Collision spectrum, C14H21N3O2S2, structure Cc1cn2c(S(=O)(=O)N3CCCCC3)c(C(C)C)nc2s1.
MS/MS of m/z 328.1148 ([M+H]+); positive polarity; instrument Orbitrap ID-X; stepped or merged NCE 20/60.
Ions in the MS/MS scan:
# ProductMz	Height	assignment
328.1146	100	C14H22N3O2S2+
165.0480	56	C8H9N2S+
179.0638	21	C9H11N2S+
139.0323	20	C6H7N2S+
181.0794	20	C9H13N2S+
84.0805	7	C5H10N+
152.0401	6
166.0559	6	C8H10N2S+
167.0638	3	C8H11N2S+
